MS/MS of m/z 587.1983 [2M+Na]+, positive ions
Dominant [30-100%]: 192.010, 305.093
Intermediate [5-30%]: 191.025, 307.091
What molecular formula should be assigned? C13H18N2O3S. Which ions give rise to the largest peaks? 191.025 C7H8N2NaOS+. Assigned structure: CCCC(C)(NC(=O)c1csc(C2CC2)n1)C(=O)O. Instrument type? Bruker timsTOF Pro 2. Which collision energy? 20/40/60 eV combined. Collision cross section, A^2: 248.5.
